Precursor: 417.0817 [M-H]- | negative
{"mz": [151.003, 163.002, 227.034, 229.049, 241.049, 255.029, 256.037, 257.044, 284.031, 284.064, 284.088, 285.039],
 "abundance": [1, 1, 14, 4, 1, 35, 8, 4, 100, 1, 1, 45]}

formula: C20H18O10
class: Phenylpropanoids and polyketides > Flavonoids > Flavonoid glycosides
groups: phenol, alcohol, benzene ring
smiles: O=c1c(OC2OC(CO)C(O)C2O)c(-c2ccc(O)cc2)oc2cc(O)cc(O)c12
name: Juglanin
instrument: Orbitrap ID-X
collision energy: NCE 45%
